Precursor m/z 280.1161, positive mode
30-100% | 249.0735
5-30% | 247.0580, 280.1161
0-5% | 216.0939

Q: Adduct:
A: [M+H]+
Q: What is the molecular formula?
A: C18H17NS
Q: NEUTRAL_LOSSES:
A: CH5N (methylamine) to 249.0735
Q: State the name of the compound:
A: IFN alpha-IFNAR-IN-1
Q: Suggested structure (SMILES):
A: CNCc1ccccc1Sc1cccc2ccccc12
Q: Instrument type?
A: Orbitrap ID-X
Q: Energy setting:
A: NCE 15
